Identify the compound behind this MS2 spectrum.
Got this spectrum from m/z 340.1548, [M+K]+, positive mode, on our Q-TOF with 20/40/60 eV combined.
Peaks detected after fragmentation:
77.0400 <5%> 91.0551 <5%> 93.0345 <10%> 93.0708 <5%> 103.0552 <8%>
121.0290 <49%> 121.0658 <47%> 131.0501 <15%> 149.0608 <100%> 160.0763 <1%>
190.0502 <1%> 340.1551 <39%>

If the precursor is [M+K]+, then M = 340.1548 - 38.9632 = 301.1916 Da.
A 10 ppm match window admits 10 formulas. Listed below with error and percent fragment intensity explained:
C15H28ClN3O -1.5 ppm, 63%
C16H23N5O +4.6 ppm, 100%
C16H31NS2 +6.1 ppm, 63%
C13H27N5OS -6.6 ppm, 90%
Final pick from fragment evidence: C16H23N5O, at +4.6 ppm, RDBE 8.
Key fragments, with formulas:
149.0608 C7H12KN+, loss of C9H11N4O
121.0290 C5H8KN+, loss of C11H15N4O
93.0708 C7H9+, loss of C9H14KN5O
91.0551 C7H7+, loss of C9H16KN5O
77.0400 C6H5+, loss of C10H18KN5O
The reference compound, OCC1CCCCN(Cc2cn(Cc3cccnc3)nn2)C1, has the formula C16H23N5O.
Mirror-image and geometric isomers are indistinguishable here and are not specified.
